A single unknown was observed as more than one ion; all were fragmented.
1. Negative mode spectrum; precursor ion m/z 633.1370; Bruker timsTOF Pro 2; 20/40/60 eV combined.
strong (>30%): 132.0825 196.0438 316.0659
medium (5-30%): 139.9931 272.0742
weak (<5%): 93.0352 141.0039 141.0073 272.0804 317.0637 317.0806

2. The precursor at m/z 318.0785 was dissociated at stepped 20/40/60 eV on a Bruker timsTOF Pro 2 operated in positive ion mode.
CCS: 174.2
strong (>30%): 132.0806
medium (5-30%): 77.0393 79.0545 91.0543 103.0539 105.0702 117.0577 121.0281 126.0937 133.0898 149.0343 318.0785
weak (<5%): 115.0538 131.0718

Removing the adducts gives 317.0721 from 633.1370 as [2M-H]-, 317.0712 from 318.0785 as [M+H]+.
Question: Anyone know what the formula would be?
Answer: C16H15NO4S
Question: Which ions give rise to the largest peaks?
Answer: from the [2M-H]- precursor, 316.0659 C16H14NO4S-; 272.0742 C15H14NO2S-; 196.0438 C9H10NO2S-; 139.9931 C6H4O2S-; 132.0825 C9H10N-
Question: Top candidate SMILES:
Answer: C(=C)CN(c1ccccc1)S(=O)(=O)c1cccc(C(=O)O)c1
